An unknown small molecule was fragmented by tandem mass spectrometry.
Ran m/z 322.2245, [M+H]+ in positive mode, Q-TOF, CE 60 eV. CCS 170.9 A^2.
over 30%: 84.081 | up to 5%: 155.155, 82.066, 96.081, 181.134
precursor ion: C16H28N5O2+
formula: C16H27N5O2
groups: tertiary amine; urea; pyrrolidine
smiles: Cc1noc(CCCNC(=O)N2CCC(CN3CCCC3)C2)n1
